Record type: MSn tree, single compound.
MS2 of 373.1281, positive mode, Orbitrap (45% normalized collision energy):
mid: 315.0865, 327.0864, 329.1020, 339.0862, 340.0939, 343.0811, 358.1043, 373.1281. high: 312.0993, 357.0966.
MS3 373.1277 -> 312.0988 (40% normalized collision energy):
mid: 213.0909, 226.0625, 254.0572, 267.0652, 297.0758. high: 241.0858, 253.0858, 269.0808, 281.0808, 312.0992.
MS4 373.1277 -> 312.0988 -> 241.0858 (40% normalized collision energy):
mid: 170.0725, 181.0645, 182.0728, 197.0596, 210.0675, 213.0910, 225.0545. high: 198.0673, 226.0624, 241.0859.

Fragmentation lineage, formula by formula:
C20H21O7+ -(C2H5O2)-> C18H16O5+
1. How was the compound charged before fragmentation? [M+H]+
2. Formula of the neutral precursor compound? C20H20O7
3. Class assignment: Flavonoids
4. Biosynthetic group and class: Shikimates and Phenylpropanoids > Flavonoids > Flavonols
5. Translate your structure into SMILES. COc1cc(OC)c2c(=O)c(OC)c(-c3ccc(OC)c(OC)c3)oc2c1
6. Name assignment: Quercetin pentamethyl ether
7. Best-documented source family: Zingiberaceae
